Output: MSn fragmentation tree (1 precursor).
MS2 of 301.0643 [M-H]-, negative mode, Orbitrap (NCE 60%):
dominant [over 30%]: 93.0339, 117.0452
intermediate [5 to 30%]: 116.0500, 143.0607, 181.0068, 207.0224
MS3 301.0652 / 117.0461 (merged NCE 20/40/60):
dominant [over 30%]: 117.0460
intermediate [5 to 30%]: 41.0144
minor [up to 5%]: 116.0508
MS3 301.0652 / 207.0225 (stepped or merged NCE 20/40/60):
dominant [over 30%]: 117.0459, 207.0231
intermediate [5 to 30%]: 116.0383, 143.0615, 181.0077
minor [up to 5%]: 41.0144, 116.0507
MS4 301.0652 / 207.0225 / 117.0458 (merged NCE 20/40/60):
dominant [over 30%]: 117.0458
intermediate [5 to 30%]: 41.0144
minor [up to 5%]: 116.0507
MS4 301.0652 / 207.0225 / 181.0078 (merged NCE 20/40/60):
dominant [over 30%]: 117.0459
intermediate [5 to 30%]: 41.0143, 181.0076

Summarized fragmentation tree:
C15H13N2O3S-, minus C8H8O3S gives C7H5N2-
C15H13N2O3S-, minus C6H6O gives C9H7N2O2S-, minus C2H2O2S gives C7H5N2-
C15H13N2O3S-, minus C6H6O gives C9H7N2O2S-, minus C2H2 gives C7H5N2O2S-
{"formula": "C15H14N2O3S", "name": "2-(2-phenoxyethylsulfonyl)-1H-benzimidazole", "smiles": "c1cccc(OCCS(=O)(=O)c2nc3ccccc3[nH]2)c1"}
